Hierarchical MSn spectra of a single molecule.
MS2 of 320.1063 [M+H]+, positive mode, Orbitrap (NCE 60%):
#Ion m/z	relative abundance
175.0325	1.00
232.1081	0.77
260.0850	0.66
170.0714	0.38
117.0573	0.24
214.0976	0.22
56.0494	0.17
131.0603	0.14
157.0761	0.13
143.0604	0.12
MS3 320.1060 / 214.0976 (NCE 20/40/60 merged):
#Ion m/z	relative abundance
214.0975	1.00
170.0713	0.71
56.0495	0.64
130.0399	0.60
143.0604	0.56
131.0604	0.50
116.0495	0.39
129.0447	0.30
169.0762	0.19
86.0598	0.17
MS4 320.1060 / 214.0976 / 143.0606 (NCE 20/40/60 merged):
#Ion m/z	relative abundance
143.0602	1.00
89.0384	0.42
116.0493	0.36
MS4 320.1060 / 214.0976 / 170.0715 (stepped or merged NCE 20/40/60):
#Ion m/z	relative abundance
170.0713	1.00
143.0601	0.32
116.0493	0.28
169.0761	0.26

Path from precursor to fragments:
C15H18N3O3S+, minus C3H6O2S gives C12H12N3O+, minus C2H4O gives C10H8N3+
formula	C15H17N3O3S
smiles	COC(=O)CSc1nc(N2CCOCC2)c2ccccc2n1
